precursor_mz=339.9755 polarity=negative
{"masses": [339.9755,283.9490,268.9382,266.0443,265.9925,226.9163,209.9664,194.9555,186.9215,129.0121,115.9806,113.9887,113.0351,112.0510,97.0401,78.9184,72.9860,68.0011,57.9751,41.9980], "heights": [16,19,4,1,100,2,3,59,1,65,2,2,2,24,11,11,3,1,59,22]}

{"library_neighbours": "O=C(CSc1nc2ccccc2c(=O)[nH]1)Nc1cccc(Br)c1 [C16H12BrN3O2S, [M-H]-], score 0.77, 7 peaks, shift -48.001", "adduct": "[M-H]-", "formula": "C12H12BrN3O2S", "fragments": "283.9490 C9H7BrN3OS-; 129.0121 C4H5N2OS-; 97.0401 C4H5N2O-; 78.9184 Br-; 57.9751 CNS-; 41.9980 CNO-", "diagnostic_ions": "78.9184 = bromide; 41.9980 = cyanate", "smiles": "CCc1nnc(SCC(=O)Nc2cccc(Br)c2)o1", "instrument": "Orbitrap ID-X", "collision_energy": "merged NCE 20/30/60"}
